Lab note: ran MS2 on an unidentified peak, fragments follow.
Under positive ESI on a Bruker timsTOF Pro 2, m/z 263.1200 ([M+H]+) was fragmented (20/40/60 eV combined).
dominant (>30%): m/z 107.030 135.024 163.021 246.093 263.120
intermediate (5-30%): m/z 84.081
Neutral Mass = 262.1118
Precursor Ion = C14H16FN2O2+
Fragments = 246.093 C14H13FNO2+, 163.021 C9H4FO2+, 135.024 C8H4FO+
Neutral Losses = H3N (ammonia) to 246.093
Formula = C14H15FN2O2
Rdbe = 8
Groups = amide, secondary amine, benzene ring, pyrrolidine, furan, aryl fluoride
Smiles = O=C(NCC1CCCN1)c1ccc(F)c2occc12
